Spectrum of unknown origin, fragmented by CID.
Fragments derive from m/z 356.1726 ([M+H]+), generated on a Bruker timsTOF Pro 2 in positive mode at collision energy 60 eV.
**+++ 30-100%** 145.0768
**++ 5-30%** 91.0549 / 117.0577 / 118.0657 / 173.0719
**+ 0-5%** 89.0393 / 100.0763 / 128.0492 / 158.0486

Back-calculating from [M+H]+, 356.1726 - 1.0073 yields a neutral mass of 355.1653 Da.
10 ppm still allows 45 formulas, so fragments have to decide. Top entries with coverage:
C15H22FN5O4 -0.7 ppm, 100%
C18H21N5O3 +2.5 ppm, 100%
C16H18FN9 -4.5 ppm, 100%
Both C18H21N5O3 and C16H18FN9 annotate the same product ions, yet the formula is C18H21N5O3 (+2.5 ppm, RDBE 11).
Can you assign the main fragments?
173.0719 C10H9N2O+, loss of C8H13N3O2
145.0768 C9H9N2+, loss of C9H13N3O3
Answer: 2-(1-methyl-1H-indazol-3-yl)-1-[(2R,6R)-2-methyl-6-(5-methyl-1,3,4-oxadiazol-2-yl)morpholin-4-yl]ethan-1-one; C18H21N5O3; Cc1nnc(C2CN(C(=O)Cc3nn(C)c4ccccc34)CC(C)O2)o1
